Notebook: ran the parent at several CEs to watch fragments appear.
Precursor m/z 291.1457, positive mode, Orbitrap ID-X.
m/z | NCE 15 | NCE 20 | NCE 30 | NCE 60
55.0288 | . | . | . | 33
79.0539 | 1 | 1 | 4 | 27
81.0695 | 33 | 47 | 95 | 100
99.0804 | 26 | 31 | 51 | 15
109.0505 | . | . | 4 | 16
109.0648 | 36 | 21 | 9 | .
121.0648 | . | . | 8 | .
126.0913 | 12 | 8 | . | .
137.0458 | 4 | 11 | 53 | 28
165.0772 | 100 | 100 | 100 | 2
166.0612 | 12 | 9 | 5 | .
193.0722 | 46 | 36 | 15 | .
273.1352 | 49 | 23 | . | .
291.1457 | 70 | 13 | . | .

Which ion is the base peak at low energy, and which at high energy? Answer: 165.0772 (C7H9N4O+) and 81.0695 (C6H9+), respectively.
Question: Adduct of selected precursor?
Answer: [M+H]+
Question: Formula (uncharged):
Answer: C14H18N4O3
Question: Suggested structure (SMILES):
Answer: CCOc1cnc(-c2noc(C3(O)CCCCC3)n2)cn1
